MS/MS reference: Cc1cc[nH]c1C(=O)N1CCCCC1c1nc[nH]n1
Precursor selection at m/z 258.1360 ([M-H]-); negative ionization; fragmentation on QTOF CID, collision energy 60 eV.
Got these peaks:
(107.049) 100
(151.099) 97
(81.033) 24
(94.040) 22
(93.020) 19
(68.025) 18
(149.084) 18
(120.057) 12
Collision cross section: 160.2
